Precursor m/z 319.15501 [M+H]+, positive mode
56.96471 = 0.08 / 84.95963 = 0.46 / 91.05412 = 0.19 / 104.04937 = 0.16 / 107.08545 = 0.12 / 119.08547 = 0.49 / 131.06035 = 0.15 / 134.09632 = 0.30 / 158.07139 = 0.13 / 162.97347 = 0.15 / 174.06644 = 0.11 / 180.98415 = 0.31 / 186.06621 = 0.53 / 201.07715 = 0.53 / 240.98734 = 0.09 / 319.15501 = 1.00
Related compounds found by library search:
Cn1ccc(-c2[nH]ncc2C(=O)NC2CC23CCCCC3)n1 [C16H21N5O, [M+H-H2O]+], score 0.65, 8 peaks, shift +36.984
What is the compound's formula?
C19H18N4O
Which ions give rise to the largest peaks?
201.07715 C10H9N4O+; 186.06621 C10H8N3O+; 119.08547 C9H11+
Any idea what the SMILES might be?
Cc1ccc(CNC(=O)c2ccc(-c3cncnc3)nc2)cc1C
Molecule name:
N-[(3,4-DIMETHYLPHENYL)METHYL]-6-(PYRIMIDIN-5-YL)PYRIDINE-3-CARBOXAMIDE
MS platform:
Orbitrap ID-X, MSn scans merged into one pseudo-MS2
Collision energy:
stepped or merged NCE 20/40/45/60
